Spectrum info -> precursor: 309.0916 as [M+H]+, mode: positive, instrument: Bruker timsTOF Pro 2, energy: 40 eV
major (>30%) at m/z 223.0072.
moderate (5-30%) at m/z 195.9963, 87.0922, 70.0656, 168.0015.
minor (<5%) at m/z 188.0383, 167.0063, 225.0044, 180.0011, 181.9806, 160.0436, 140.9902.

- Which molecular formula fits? C14H14ClFN4O
- Putative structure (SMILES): NC1CCN(C(=O)c2c[nH]nc2-c2ccc(F)c(Cl)c2)C1
